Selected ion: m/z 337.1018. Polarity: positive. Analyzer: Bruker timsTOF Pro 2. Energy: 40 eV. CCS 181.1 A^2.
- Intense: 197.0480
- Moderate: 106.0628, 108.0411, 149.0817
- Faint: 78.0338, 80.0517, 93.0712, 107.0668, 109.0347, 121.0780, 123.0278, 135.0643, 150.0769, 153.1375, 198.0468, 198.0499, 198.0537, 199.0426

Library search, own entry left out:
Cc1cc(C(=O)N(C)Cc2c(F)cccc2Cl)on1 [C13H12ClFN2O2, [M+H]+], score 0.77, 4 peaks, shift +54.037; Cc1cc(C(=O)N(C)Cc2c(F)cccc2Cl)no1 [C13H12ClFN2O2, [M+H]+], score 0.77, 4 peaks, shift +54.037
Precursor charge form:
[M+Na]+
What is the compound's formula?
C14H22N2O2S2
Major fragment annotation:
197.0480 C7H12NNaO2S+, 149.0817 C7H12NNaO+, 108.0411 C4H7NNaO+, 106.0628 C5H9NNa+
Tentative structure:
CC(C)c1nc(CS(=O)CC(=O)NC2CCCC2)cs1
